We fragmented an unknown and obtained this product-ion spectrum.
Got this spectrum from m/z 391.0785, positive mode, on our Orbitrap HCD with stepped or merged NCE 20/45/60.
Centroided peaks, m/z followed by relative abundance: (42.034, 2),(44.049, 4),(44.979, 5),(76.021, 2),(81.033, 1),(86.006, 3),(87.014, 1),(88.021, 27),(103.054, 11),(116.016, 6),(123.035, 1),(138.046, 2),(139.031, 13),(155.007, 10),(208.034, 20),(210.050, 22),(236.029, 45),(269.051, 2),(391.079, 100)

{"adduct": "[M+H]+", "neutral_mass": "390.0717", "formula": "C18H16ClFN4OS", "rdbe": "12", "smiles": "Cc1nc(Nc2ccc(F)cn2)sc1C(=O)NCCc1ccc(Cl)cc1"}
